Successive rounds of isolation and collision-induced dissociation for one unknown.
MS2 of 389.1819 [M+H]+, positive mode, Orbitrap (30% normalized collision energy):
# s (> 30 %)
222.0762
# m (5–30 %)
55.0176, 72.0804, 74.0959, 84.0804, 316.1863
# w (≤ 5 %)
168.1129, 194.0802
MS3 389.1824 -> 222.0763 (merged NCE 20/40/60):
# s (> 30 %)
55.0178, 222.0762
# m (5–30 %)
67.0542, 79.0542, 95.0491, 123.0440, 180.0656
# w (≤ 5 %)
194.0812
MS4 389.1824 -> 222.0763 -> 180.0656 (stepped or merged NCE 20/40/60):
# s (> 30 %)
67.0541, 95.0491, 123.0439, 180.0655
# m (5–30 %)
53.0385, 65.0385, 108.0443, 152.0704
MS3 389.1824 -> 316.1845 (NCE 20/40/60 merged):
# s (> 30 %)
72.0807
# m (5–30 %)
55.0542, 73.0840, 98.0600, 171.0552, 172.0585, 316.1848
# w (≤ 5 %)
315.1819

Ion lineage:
C19H25N4O5+ -(C8H13N3O)-> C11H12NO4+ -(C2H2O)-> C9H10NO3+
1. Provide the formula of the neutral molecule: C19H24N4O5
2. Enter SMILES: Cc1noc(C2CCCCN2C(=O)CCN2C(=O)C3C4CCC(O4)C3C2=O)n1
